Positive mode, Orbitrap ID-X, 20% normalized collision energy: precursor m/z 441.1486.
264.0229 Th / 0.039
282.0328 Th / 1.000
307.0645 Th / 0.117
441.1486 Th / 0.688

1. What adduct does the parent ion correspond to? [M+H]+
2. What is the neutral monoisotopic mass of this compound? 440.1415
3. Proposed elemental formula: C23H22ClFN4O2
4. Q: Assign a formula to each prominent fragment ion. 307.0645 C15H13ClFN2O2+; 264.0229 C13H8ClFNO2+
5. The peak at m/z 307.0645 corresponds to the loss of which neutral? C8H10N2
6. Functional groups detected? amide, benzene ring, pyridine, piperazine, aryl fluoride, aryl chloride
7. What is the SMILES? Cc1ccncc1N1CCN(C(=O)c2cn(C3CC3)c3cc(Cl)c(F)cc3c2=O)CC1
